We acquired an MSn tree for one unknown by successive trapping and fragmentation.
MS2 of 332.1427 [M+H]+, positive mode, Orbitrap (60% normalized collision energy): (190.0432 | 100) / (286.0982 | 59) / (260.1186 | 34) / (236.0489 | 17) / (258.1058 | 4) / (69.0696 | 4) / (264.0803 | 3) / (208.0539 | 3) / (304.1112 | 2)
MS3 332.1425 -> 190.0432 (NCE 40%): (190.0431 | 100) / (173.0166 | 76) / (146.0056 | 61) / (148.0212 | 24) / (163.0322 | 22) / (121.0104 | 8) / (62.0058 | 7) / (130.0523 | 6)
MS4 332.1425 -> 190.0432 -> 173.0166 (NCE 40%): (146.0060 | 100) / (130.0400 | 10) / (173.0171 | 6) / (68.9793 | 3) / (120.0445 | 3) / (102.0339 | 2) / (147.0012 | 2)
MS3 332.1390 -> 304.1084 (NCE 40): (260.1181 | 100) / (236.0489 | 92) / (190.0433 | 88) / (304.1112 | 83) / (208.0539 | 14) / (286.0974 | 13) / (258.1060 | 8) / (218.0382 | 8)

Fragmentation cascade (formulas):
C17H22N3O2S+ -(C8H14O2)-> C9H8N3S+ -(H3N)-> C9H5N2S+
FORMULA	C17H21N3O2S
SMILES	C1Cc2sc3ncnc(NC4CCCC4)c3c2C1C(=O)OCC
